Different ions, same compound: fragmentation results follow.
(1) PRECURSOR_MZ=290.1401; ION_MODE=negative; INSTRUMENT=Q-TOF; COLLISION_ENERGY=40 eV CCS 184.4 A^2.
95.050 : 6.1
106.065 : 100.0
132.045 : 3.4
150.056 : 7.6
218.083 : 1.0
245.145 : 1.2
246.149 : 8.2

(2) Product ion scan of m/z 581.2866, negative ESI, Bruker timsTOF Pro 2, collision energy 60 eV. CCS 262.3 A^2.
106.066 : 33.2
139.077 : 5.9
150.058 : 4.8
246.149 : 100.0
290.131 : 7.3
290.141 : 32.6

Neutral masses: 291.1474 from 290.1401 as [M-H]-; 291.1469 from 581.2866 as [2M-H]-.
- What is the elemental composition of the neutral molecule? C16H21NO4
- Fragment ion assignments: from the [M-H]- precursor, 246.149 C15H20NO2-; 150.056 C8H8NO2-; 132.045 C8H6NO-; 106.065 C7H8N-; 95.050 C6H7O-
- Please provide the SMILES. Cc1cc(NC(=O)C2C(C)OC(C)C2C)ccc1C(=O)O
